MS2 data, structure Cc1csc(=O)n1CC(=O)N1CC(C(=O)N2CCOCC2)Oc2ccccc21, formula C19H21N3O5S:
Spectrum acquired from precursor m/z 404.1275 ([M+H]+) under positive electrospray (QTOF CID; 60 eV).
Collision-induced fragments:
     Mass       int       ion
=============================
  73.0107      27.3
 100.0219     100.0   C4H6NS+
 102.0174       4.9
 128.0168      38.4  C5H6NOS+
